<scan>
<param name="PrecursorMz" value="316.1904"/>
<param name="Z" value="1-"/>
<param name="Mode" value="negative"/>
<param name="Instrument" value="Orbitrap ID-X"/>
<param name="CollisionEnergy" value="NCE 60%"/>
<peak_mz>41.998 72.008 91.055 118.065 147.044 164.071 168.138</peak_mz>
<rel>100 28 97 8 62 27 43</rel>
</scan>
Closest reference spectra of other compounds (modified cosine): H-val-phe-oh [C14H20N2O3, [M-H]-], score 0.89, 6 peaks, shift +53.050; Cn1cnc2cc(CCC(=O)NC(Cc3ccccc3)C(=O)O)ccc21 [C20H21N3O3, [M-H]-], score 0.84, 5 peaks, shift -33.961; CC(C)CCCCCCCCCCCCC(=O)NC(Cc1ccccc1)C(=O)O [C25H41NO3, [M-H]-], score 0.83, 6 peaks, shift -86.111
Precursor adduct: [M-H]-
If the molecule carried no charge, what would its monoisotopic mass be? 317.1991
Possible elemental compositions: C13H28N5O2P (-1.2 ppm), C17H26F3NO (+3.2 ppm), C15H23N7O (+4.0 ppm), C19H27NO3 (-4.5 ppm); 9 CHNOPSFCl formulas within 5 ppm
Empirical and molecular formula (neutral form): C19H27NO3
Class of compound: Amino acids, peptides, and analogues
Detected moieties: carboxylic acid; amide; benzene ring
Known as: nateglinide
Tentative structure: CC(C)C1CCC(C(=O)NC(Cc2ccccc2)C(=O)O)CC1
